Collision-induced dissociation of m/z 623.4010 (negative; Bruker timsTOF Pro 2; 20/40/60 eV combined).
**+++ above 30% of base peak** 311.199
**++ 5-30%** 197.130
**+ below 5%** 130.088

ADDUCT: [2M-H]-
FORMULA: C16H28N2O4
FRAGMENTS: 311.199 C16H27N2O4-; 197.130 C10H17N2O2-
RDBE: 4
SMILES: CCC(C)(CC(=O)O)NC(=O)C1CCN(C(=O)C(C)C)CC1
NAME: 3-methyl-3-{[1-(2-methylpropanoyl)piperidin-4-yl]formamido}pentanoic acid
